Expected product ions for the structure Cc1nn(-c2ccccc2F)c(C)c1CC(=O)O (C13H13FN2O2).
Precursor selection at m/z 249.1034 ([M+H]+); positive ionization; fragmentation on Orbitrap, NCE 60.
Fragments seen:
{(115.0544, 100)|(203.0984, 96)|(162.0717, 87)|(136.0560, 72)|(148.0560, 34)|(161.0640, 25)|(142.0654, 20)|(183.0922, 16)}
